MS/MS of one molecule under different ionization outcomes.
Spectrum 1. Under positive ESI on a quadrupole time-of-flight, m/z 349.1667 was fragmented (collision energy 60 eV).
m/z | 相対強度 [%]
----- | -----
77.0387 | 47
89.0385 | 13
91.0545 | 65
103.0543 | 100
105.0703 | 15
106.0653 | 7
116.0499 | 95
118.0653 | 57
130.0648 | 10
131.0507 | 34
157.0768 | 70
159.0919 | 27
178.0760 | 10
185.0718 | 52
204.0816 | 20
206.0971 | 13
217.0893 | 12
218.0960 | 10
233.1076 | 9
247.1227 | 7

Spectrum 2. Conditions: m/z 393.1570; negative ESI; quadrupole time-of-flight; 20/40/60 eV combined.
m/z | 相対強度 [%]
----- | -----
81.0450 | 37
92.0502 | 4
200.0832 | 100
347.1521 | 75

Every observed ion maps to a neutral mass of 348.1594 from 349.1667 as [M+H]+; 348.1588 from 393.1570 as [M+HCOO]-.
{"formula": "C20H20N4O2", "fragments": "from the [M+HCOO]- precursor, 347.1521 C20H19N4O2-, 200.0832 C11H10N3O-, 92.0502 C6H6N-, 81.0450 C4H5N2-", "smiles": "Cc1ncc(C(=O)NCCc2cccc(C(N)=O)c2)n1-c1ccccc1"}
